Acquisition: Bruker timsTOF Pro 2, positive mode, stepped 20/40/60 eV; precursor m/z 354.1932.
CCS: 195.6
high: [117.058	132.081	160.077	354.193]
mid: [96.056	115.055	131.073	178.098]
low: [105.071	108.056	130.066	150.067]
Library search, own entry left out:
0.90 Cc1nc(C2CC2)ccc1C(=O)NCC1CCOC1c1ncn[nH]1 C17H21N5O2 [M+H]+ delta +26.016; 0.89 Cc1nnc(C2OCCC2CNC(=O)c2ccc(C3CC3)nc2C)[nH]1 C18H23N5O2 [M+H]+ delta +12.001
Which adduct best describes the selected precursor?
[M+H]+
Formulas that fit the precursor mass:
C19H23N5O2 (+2.1 ppm), C11H28ClN9S (-5.0 ppm), C16H33ClNO3P (-7.7 ppm); 34 CHNOPSFCl formulas within 10 ppm
Give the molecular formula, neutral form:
C19H23N5O2
Which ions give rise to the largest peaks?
178.098 C9H12N3O+; 160.077 C10H10NO+; 132.081 C9H10N+; 131.073 C9H9N+; 130.066 C9H8N+; 117.058 C8H7N+; 115.055 C9H7+; 96.056 C4H6N3+
How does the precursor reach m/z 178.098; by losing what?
C10H12N2O
Top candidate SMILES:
Cc1nc(C2CC2)ccc1C(=O)NC1CCOCC1Nc1ccncn1
